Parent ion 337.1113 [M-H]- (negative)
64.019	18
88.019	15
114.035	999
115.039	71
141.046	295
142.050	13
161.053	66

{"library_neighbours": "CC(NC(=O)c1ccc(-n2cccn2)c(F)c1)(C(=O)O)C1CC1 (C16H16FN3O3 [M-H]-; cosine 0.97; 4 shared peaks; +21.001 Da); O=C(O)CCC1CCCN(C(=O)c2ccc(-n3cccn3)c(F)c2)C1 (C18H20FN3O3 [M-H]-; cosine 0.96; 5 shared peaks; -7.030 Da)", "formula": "C18H15FN4O2", "fragments": "161.053 C9H6FN2-; 141.046 C9H5N2-; 114.035 C8H4N-", "rdbe": "13", "smiles": "NC(=O)Cc1ccc(NC(=O)c2ccc(-n3cccn3)c(F)c2)cc1", "instrument": "Bruker timsTOF Pro 2", "collision_energy": "60 eV", "ccs": "186.5"}
